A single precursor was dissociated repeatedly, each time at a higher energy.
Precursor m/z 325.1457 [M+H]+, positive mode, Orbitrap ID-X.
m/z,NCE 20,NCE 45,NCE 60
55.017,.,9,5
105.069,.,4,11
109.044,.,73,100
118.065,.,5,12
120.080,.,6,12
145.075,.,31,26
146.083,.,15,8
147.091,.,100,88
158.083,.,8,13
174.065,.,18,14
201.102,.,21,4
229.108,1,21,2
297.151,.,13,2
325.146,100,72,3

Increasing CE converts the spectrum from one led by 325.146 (C18H18FN4O+) to one led by 109.044 (C7H6F+).
Fragments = 297.151 C17H18FN4+, 229.108 C12H13N4O+, 120.080 C8H10N+, 118.065 C8H8N+, 109.044 C7H6F+, 105.069 C8H9+
Formula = C18H17FN4O
Smiles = Cc1cccc(Nc2nc(=O)c(Cc3ccc(F)cc3)n[nH]2)c1C
